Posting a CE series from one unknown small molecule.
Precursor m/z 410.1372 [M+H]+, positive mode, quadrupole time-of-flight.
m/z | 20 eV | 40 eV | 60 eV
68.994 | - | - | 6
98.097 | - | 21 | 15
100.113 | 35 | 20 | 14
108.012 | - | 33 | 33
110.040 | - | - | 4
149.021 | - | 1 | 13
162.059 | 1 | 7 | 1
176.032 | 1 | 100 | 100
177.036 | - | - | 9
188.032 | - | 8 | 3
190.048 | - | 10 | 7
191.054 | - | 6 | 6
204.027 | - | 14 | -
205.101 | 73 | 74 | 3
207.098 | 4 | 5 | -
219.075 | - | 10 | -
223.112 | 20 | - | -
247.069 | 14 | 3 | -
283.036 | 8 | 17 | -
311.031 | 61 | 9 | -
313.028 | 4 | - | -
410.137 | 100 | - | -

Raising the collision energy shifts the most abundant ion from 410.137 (C16H23F3N3O4S+) to 176.032 (C7H5F3NO+).
{"fragments": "311.031 C10H10F3N2O4S+; 283.036 C9H10F3N2O3S+; 247.069 C10H10F3N2O2+; 205.101 C8H17N2O2S+; 204.027 C8H5F3NO2+; 190.048 C8H7F3NO+; 176.032 C7H5F3NO+; 108.012 C2H6NO2S+", "formula": "C16H22F3N3O4S", "smiles": "CC1CCN(S(=O)(=O)N(C)CC(=O)Nc2ccc(OC(F)(F)F)cc2)CC1", "name": "2-{methyl[(4-methylpiperidin-1-yl)sulfonyl]amino}-N-[4-(trifluoromethoxy)phenyl]acetamide"}
